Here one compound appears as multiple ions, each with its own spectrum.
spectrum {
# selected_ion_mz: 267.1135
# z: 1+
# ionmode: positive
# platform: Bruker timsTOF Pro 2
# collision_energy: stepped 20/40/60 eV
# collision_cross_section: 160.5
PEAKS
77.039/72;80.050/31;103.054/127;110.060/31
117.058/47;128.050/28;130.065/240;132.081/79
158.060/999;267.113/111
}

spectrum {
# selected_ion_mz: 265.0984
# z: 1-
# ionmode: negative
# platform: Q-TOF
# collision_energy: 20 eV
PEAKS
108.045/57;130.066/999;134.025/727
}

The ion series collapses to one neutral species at 266.1062 from 267.1135 as [M+H]+, 266.1057 from 265.0984 as [M-H]-.
formula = C16H14N2O2
fragments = from the [M+H]+ precursor, 158.060 C10H8NO+; 132.081 C9H10N+; 130.065 C9H8N+; 117.058 C8H7N+; 77.039 C6H5+
smiles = Cc1[nH]c2ccccc2c1C(=O)Nc1ccccc1O
